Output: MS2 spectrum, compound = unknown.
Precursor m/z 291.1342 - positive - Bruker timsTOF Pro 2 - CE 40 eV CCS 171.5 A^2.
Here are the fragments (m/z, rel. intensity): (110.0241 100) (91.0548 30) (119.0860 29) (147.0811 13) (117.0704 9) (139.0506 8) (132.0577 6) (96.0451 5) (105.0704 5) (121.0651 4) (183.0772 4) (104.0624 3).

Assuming [M+H]+, subtracting the adduct gives 291.1342 - 1.0073 = 290.1269 Da for the neutral.
Even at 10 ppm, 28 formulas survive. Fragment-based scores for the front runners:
C15H18N2O4 +0.9 ppm, 100%
C9H19N6O3P +4.5 ppm, 100%
C8H15FN8O3 +6.2 ppm, 100%
C13H17F3N2O2 +9.3 ppm, 98%
Fragment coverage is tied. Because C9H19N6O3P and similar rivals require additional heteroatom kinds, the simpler C15H18N2O4 is chosen (+0.9 ppm; RDBE 8).
Explained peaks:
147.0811 C10H11O+, loss of C5H8N2O3
139.0506 C6H7N2O2+, loss of C9H12O2
132.0577 C9H8O+, loss of C6H11N2O3
119.0860 C9H11+, loss of C6H8N2O4
117.0704 C9H9+, loss of C6H10N2O4
110.0241 C5H4NO2+, loss of C10H15NO2
91.0548 C7H7+, loss of C8H12N2O4
Likely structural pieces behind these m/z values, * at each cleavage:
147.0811 *CC(*)COc1cccc(C)c1
139.0506 *CNC(=O)c1cc(C)on1
132.0577 *C(*)COc1cccc(C)c1
110.0241 *C(=O)c1cc(C)on1
Note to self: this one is c1(C)cccc(OCC(O)CNC(=O)c2cc(C)on2)c1, C15H18N2O4.
